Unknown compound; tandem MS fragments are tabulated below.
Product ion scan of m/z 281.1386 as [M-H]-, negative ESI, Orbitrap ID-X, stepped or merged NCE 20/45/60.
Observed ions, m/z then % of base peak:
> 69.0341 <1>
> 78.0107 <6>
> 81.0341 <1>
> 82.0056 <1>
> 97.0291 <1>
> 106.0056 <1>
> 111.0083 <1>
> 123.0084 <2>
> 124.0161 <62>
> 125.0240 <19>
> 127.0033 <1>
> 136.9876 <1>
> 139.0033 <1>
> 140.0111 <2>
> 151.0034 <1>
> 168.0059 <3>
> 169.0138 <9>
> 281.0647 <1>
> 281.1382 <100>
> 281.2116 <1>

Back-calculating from [M-H]-, 281.1386 + 1.0073 yields a neutral mass of 282.1459 Da.
Searched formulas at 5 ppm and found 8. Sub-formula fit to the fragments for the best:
C13H24F2O2S -2.2 ppm, 93%
C8H19FN6O4 +2.5 ppm, 66%
C15H22O5 -3.0 ppm, 100%
C11H18F4N4 -3.1 ppm, 8%
The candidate C15H22O5 wins on explained fragment intensity; error -3.0 ppm, RDBE 5.
Breaking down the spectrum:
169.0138 C7H5O5-, loss of C8H16; gallate
168.0059 C7H4O5-, loss of C8H17
125.0240 C6H5O3-, loss of C9H16O2
124.0161 C6H4O3-, loss of C9H17O2
78.0107 C5H2O-, loss of C10H19O4
These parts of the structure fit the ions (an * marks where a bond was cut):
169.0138 *OC(=O)c1cc(O)c(O)c(O)c1
168.0059 *OC(=O)c1cc(O)c(O)c(O)c1
125.0240 *c1cc(O)c(O)c(O)c1
124.0161 *c1cc(O)c(O)c(O)c1
Identified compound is Octyl gallate; C15H22O5; CCCCCCCCOC(=O)c1cc(O)c(O)c(O)c1
What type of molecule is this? Benzenoids > Benzene and substituted derivatives > Benzoic acids and derivatives
